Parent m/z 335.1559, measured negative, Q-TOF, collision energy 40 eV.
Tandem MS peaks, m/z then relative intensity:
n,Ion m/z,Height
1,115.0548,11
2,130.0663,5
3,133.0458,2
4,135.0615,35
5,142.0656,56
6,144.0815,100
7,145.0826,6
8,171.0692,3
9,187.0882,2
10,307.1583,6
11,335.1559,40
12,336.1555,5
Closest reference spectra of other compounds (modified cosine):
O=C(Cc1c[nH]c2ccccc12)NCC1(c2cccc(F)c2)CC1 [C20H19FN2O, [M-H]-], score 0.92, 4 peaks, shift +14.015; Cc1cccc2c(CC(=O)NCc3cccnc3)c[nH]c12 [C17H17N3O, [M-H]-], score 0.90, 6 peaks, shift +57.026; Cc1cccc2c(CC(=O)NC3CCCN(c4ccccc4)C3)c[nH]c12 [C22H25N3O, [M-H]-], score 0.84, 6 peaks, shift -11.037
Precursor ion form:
[M-H]-
Neutral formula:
C21H21FN2O
What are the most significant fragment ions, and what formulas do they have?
144.0815 C10H10N-; 142.0656 C10H8N-; 135.0615 C9H8F-; 130.0663 C9H8N-; 115.0548 C9H7-
Elucidated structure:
Cc1ccc2c(CC(=O)NCC3(c4cccc(F)c4)CC3)c[nH]c2c1
